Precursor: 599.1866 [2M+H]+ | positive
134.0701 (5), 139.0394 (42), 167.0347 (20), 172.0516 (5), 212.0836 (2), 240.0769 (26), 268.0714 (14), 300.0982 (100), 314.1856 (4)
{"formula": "C15H13N3O4", "fragments": "300.0982 C15H14N3O4+; 268.0714 C14H10N3O3+; 240.0769 C13H10N3O2+; 139.0394 C7H7O3+; 134.0701 C7H8N3+", "smiles": "COC(=O)Cc1occc1C(=O)Nc1ccc2[nH]ncc2c1", "name": "methyl 2-{3-[(1H-indazol-5-yl)carbamoyl]furan-2-yl}acetate", "instrument": "Bruker timsTOF Pro 2", "collision_energy": "20/40/60 eV combined", "ccs": "241.5"}
